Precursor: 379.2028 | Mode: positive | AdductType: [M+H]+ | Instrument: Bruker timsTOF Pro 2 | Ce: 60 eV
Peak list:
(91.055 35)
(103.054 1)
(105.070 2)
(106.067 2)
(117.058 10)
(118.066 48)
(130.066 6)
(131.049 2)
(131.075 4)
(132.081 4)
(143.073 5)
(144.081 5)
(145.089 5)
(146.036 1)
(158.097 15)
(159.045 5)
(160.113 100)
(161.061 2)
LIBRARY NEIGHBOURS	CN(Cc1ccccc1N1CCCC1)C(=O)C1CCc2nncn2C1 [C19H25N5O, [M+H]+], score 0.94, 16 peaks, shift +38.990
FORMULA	C23H26N2O3
FRAGMENTS	160.113 C11H14N+; 118.066 C8H8N+; 91.055 C7H7+
SMILES	COCc1c(C(=O)N(C)Cc2ccccc2N2CCCC2)oc2ccccc12
